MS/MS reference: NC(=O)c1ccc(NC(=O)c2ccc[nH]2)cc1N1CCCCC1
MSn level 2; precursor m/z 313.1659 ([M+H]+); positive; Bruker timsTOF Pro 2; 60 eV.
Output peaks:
147.056:100[C8H7N2O+] 132.069:97[C8H8N2+] 160.064:72[C9H8N2O+] 104.050:67[C7H6N+] 105.051:49 134.048:45[C7H6N2O+] 131.062:40[C8H7N2+] 133.041:40[C7H5N2O+] 106.053:36[C6H6N2+] 177.090:23 119.062:22[C7H7N2+] 190.062:22[C9H8N3O2+] 164.082:21[C8H10N3O+] 94.029:20[C5H4NO+] 160.112:17[C11H14N+]
CCS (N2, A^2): 183.5
